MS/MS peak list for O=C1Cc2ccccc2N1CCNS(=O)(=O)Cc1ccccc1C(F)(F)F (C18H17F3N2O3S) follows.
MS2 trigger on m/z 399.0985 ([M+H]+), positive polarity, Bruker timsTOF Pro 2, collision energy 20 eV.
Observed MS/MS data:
strong (>30%): 399.100 335.138 160.076 159.042
medium (5-30%): 318.111 223.055
weak (<5%): 175.087 132.081
Ion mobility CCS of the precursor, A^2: 182.1
